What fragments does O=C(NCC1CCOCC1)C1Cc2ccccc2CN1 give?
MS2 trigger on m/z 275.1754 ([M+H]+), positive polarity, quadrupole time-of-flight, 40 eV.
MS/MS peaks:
> 30 %: [130.0662 [C9H8N+], 132.0816 [C9H10N+]]
5–30 %: [115.0552 [C9H7+], 117.0584 [C8H7N+]]
≤ 5 %: [105.0708 [C8H9+]]
Ion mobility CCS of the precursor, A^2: 169.7
